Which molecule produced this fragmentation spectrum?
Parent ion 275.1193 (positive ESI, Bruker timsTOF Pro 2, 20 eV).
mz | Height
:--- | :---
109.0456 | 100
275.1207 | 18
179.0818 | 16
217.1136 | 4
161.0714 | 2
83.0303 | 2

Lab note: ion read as [M+H]+, so M = 275.1193 - 1.0073 = 274.1120 Da.
27 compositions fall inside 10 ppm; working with C15H15FN2O2 (+1.0 ppm; RDBE 9).
Reading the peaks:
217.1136 C13H14FN2+, loss of C2H2O2
179.0818 C9H11N2O2+, loss of C6H5F
109.0456 C7H6F+, loss of C8H10N2O2; fluorobenzyl
Here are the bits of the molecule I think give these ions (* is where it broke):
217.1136 *Nc1cccc(NCc2ccc(F)cc2)c1
179.0818 *CNc1cccc(NC(=O)CO)c1
109.0456 *Cc1ccc(F)cc1
We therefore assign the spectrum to O=C(CO)Nc1cccc(NCc2ccc(F)cc2)c1, a compound of formula C15H15FN2O2.
